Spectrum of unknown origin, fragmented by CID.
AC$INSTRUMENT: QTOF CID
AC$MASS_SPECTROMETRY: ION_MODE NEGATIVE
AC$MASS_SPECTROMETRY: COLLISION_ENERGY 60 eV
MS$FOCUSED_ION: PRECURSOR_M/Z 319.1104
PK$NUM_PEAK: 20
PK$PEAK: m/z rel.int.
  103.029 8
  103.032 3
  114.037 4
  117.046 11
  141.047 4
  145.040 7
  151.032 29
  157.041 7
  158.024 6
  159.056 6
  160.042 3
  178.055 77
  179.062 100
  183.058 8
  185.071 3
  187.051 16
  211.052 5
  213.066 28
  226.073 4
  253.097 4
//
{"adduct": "[M-H]-", "formula": "C16H17FN2O4", "name": "rac-(1R,3S)-3-[(7-fluoro-2-oxo-1,2,3,4-tetrahydroquinolin-6-yl)carbamoyl]cyclopentane-1-carboxylic acid", "smiles": "O=C1CCc2cc(NC(=O)C3CCC(C(=O)O)C3)c(F)cc2N1"}
